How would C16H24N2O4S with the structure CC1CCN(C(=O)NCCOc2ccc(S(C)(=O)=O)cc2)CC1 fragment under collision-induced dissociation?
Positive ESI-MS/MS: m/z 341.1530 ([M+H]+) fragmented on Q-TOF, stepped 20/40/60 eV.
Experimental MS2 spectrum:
strong (>30%): 100.1127 126.0922 341.1535
medium (5-30%): 83.0858 84.0823 169.1342
weak (<5%): 97.0655 98.0969
